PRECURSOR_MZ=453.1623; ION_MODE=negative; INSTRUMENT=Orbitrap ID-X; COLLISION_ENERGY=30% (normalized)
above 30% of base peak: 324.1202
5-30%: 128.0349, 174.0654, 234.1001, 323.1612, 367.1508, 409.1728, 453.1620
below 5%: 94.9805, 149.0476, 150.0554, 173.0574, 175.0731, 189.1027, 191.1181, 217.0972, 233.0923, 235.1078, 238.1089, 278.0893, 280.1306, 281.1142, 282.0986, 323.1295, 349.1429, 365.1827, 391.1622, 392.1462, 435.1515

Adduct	[M-H]-
Formula	C20H22N8O5
Fragments	409.1728 C19H21N8O3-, 174.0654 C7H6N6-, 128.0349 C5H6NO3-
Neutral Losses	CO2 (carbon dioxide) to 409.1728
Smiles	CN(Cc1cnc2nc(N)nc(N)c2n1)c1ccc(C(=O)NC(CCC(=O)O)C(=O)O)cc1
Name	methotrexate
